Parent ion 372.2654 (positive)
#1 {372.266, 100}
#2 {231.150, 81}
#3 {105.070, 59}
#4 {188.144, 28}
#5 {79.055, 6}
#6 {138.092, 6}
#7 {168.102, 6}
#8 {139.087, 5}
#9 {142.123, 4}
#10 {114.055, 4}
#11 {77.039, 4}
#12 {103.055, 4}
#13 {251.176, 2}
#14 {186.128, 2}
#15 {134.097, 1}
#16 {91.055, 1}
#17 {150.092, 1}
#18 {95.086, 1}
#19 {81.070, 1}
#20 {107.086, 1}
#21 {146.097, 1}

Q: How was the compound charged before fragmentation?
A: [M+H]+
Q: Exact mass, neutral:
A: 371.2573
Q: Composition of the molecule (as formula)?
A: C22H33N3O2
Q: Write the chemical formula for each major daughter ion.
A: 231.150 C14H19N2O+, 188.144 C13H18N+, 138.092 C8H12NO+, 105.070 C8H9+, 79.055 C6H7+
Q: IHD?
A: 8
Q: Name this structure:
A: N-[1-(2-phenylethyl)piperidin-4-yl]-7-oxa-2-azaspiro[4.5]decane-2-carboxamide
Q: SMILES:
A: O=C(NC1CCN(CCc2ccccc2)CC1)N1CCC2(CCCOC2)C1
Q: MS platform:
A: Bruker timsTOF Pro 2
Q: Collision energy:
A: stepped 20/40/60 eV
Q: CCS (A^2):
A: 195.3
